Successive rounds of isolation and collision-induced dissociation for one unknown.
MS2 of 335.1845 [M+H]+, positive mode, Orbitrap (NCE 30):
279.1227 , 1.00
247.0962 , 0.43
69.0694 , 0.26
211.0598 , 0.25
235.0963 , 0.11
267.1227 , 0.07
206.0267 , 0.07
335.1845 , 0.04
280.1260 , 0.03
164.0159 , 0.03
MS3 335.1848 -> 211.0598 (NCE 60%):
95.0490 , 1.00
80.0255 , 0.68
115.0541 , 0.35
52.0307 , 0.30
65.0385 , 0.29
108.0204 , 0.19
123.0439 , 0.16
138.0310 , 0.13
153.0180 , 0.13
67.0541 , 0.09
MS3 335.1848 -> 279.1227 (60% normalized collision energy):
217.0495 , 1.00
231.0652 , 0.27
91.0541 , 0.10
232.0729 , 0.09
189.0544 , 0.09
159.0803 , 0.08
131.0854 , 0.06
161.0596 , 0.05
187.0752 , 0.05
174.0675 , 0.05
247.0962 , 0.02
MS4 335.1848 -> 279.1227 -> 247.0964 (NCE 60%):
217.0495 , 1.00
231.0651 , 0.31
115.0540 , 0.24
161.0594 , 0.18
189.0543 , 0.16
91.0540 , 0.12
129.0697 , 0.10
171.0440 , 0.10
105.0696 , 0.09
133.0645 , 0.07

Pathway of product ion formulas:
C19H27O5+ -(C9H16)-> C10H11O5+
C19H27O5+ -(C4H8)-> C15H19O5+ -(CH4O)-> C14H15O4+
{"formula": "C19H26O5", "smiles": "COC(=O)c1c2c(c(OC)c3c1CCC(C)(C)O3)OC(C)(C)CC2"}
